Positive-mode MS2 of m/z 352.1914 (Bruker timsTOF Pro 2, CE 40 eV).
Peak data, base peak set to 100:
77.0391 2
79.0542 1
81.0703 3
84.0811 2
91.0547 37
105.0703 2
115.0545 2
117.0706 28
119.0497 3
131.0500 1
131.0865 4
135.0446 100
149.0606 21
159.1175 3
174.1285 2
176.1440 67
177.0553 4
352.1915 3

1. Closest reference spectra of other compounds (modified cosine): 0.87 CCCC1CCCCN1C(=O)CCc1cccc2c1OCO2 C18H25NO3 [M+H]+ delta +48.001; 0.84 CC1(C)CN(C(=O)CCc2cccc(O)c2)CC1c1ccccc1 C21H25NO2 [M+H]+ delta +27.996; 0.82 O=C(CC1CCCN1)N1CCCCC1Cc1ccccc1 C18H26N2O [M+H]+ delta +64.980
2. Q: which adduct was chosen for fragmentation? [M+H]+
3. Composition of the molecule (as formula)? C22H25NO3
4. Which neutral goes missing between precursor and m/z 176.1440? C10H8O3
5. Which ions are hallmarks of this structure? 91.0547 = benzyl/tropylium
6. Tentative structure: O=C(CCc1cccc2c1OCO2)N1CCCC1CCc1ccccc1
7. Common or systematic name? 3-(1,3-dioxaindan-4-yl)-1-[2-(2-phenylethyl)pyrrolidin-1-yl]propan-1-one
